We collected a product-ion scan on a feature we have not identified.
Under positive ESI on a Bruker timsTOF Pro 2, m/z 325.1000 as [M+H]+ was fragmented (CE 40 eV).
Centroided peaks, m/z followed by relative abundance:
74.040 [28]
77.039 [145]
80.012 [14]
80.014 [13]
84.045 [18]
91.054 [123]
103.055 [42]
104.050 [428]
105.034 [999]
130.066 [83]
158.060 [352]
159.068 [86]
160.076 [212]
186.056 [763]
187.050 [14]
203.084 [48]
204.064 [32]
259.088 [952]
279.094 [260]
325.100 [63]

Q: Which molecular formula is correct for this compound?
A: C15H14F2N2O4
Q: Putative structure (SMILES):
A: Cc1nc(-c2ccccc2)oc1C(=O)NC(CC(F)F)C(=O)O
